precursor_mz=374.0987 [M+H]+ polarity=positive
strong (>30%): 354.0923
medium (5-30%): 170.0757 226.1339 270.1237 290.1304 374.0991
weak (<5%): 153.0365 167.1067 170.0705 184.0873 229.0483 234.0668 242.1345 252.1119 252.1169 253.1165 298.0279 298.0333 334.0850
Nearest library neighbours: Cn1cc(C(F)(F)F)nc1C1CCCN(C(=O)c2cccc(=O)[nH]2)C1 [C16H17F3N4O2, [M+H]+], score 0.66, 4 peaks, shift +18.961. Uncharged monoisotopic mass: 373.0908. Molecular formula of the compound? C15H17F2N3O4S. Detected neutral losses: FH (hydrogen fluoride) to 354.0923. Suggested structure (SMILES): CC(C)Cn1cc(NS(=O)(=O)c2cccc(C(=O)O)c2)c(C(F)F)n1. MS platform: Bruker timsTOF Pro 2. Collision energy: 20 eV. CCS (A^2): 257.3.
